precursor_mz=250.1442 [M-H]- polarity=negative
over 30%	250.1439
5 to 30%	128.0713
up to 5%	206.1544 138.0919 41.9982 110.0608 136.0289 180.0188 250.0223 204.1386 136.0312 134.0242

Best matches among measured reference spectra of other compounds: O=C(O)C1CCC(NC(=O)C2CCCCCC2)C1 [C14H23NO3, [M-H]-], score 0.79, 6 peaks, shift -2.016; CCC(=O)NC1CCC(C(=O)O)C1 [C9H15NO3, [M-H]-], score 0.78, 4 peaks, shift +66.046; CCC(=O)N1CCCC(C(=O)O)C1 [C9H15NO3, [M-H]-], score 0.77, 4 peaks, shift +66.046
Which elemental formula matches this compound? C14H21NO3
Annotate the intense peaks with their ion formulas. 206.1544 C13H20NO-; 128.0713 C6H10NO2-
How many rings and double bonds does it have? 5
List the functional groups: carboxylic acid; amide
What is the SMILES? O=C(NC1(C(=O)O)CCCC1)C1CC12CCCC2
Which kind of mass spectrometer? Orbitrap ID-X, MSn scans merged into one pseudo-MS2
Collision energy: NCE 20/40/45/60 merged
